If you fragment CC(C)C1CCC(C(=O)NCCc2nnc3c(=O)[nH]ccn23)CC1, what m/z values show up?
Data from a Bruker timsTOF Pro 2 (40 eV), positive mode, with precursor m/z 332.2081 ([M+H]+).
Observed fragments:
mass/charge  norm. int.
=========================
69.070       21
82.041       73
83.086       58
110.036      24
111.043      126
124.052      24
151.062      490
163.062      1000
180.089      939
Ion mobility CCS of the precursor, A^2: 190.6
